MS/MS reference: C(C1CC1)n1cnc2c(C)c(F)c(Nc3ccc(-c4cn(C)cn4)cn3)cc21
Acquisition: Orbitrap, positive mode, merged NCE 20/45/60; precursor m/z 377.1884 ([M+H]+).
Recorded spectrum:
| mass/charge | height [%] | annotation |
| ---: | ---: | ---: |
| 55.0542 | 10 | C4H7+ |
| 146.0713 | 9 | C8H8N3+ |
| 173.0823 | 15 | C9H9N4+ |
| 301.1198 | 8 | C17H13N6+ |
| 302.1275 | 21 | C17H14N6+ |
| 303.1353 | 41 | C17H15N6+ |
| 307.1103 | 11 | C16H12FN6+ |
| 315.1353 | 21 | C18H15N6+ |
| 321.1259 | 6 | C17H14FN6+ |
| 323.1414 | 15 | C17H16FN6+ |
| 357.1819 | 25 | C21H21N6+ |
| 377.1886 | 100 | C21H22FN6+ |
